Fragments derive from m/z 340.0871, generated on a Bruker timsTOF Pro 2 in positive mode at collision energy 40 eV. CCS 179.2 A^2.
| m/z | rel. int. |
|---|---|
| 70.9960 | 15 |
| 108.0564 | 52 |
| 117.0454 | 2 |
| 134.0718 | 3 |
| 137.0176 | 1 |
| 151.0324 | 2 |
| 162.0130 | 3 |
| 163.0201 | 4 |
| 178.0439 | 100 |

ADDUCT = [M+H]+
NEUTRAL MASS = 339.0790
FORMULA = C16H13N5O2S
FRAGMENTS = 178.0439 C8H8N3S+
RDBE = 13
GROUPS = benzene ring; pyrazole; thiazole
SMILES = n1ncoc1-c1ccc(OCc2csc(-c3cnn(C)c3)n2)cc1
